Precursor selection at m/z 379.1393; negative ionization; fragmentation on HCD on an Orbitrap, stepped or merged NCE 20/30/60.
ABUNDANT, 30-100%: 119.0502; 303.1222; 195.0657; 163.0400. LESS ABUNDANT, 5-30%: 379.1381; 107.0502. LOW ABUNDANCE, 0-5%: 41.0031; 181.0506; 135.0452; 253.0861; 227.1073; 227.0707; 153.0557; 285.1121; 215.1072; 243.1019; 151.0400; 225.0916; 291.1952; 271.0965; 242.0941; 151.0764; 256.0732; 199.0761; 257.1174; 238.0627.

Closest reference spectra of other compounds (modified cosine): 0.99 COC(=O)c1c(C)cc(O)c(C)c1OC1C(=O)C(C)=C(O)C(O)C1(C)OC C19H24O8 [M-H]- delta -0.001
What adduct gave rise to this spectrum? [M-H]-
Neutral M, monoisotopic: 380.1471
State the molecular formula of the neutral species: C19H24O8
What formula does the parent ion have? C19H23O8-
Structure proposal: COC(=O)c1c(C)cc(OC2=C(C)C(=O)C(O)C(C)(OC)C2O)c(C)c1O
